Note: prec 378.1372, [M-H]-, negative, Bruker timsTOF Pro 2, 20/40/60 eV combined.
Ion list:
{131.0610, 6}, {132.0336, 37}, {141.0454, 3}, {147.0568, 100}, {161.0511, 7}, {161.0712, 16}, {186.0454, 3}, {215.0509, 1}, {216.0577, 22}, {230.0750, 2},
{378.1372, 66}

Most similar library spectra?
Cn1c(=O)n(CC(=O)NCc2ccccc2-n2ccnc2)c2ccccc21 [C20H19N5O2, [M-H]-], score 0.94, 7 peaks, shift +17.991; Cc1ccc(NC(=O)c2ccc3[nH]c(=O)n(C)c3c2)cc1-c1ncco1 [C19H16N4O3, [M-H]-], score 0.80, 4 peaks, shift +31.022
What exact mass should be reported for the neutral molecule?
379.1445
Formula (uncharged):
C20H18FN5O2
Identify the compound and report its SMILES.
Cn1c(=O)n(CC(=O)NCc2ccc(-n3ccnc3)c(F)c2)c2ccccc21
